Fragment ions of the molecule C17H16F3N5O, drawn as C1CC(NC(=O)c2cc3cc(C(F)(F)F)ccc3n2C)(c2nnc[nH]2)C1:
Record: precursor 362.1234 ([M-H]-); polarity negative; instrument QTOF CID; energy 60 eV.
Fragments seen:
# ProductMz,height,assignment
92.0262,100.0,
93.0216,9.7,
105.0335,5.1,
120.0573,54.6,C6H6N3-
135.0318,31.8,C5H3N4O-
178.0482,5.7,
196.0383,33.8,C10H5F3N-
198.0543,16.6,C10H7F3N-
Ion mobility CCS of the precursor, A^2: 184.3
